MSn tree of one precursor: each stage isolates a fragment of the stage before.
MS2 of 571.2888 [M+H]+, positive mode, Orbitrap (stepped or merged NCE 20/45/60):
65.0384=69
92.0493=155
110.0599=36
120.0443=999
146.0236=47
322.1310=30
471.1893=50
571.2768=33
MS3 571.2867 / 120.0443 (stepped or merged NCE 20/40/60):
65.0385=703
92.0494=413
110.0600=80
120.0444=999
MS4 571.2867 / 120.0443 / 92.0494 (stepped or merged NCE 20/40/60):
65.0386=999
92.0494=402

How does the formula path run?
C29H35N10O3+, minus C22H29N9O2 gives C7H6NO+, minus CO gives C6H6N+
Question: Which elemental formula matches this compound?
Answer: C29H34N10O3
Question: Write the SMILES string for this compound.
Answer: CCn1nnc2c(N3CCOCC3)nc(-c3ccc(NC(=O)Nc4ccc(C(=O)N5CCN(C)CC5)cc4)cc3)nc21
